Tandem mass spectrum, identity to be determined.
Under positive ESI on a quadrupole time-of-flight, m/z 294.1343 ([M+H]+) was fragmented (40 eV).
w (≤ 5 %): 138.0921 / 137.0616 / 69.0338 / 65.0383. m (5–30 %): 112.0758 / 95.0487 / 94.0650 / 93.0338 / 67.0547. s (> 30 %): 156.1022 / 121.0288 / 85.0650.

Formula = C15H19NO5
Smiles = O=C(O)c1ccc(OCCNC(=O)C2CCOCC2)cc1
Name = 4-{2-[(oxan-4-yl)formamido]ethoxy}benzoic acid
